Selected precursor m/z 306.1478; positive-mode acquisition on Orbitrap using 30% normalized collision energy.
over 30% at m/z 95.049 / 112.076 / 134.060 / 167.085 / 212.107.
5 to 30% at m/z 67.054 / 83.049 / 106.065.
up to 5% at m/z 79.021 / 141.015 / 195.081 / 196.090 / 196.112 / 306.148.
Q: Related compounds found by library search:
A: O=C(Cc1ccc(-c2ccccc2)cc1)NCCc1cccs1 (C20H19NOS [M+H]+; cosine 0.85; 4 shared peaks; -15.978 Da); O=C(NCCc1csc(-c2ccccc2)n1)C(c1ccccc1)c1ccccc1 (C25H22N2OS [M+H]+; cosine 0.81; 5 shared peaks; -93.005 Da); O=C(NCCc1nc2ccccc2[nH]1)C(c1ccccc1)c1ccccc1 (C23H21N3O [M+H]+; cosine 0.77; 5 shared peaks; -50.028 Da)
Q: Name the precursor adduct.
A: [M+H]+
Q: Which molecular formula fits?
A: C20H19NO2
Q: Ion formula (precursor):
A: C20H20NO2+
Q: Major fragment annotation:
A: 212.107 C14H14NO+; 167.085 C13H11+; 134.060 C8H8NO+; 112.076 C6H10NO+; 106.065 C7H8N+; 95.049 C6H7O+; 83.049 C5H7O+; 67.054 C5H7+
Q: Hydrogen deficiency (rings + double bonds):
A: 12
Q: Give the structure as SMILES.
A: O=C(NCCc1ccoc1)C(c1ccccc1)c1ccccc1
